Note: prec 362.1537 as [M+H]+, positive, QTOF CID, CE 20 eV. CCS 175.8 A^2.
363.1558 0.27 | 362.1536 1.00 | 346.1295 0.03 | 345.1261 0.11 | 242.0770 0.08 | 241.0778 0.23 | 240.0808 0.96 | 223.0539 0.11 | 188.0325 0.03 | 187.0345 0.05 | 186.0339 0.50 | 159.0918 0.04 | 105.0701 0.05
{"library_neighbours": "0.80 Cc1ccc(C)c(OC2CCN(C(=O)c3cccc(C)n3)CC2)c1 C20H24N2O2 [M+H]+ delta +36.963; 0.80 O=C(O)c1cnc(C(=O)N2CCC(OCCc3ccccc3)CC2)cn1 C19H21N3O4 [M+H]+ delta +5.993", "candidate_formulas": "C18H23N3O3S (+1.1 ppm), C14H27F3NO2PS (+3.3 ppm), C11H20FN9O2S (+5.4 ppm), C11H28N3O6PS (+7.7 ppm); 76 CHNOPSFCl formulas within 10 ppm", "formula": "C18H23N3O3S", "smiles": "N1(c2ncccc2S(N)(=O)=O)CCC(OCCc2ccccc2)CC1"}
